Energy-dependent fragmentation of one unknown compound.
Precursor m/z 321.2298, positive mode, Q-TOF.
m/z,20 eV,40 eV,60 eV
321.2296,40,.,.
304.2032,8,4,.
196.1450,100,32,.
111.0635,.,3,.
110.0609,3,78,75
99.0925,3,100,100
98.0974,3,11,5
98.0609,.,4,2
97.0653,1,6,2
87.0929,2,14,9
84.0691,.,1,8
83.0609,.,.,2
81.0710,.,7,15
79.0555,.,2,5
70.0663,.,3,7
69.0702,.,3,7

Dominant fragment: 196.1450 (C10H18N3O+) at low energy, 99.0925 (C5H11N2+) at high energy.
Adduct: [M+H]+
Formula: C17H28N4O2
Smiles: C(=O)(N1CCN(Cc2nc(C)c(C)o2)CC1)C1(CN)CCCC1
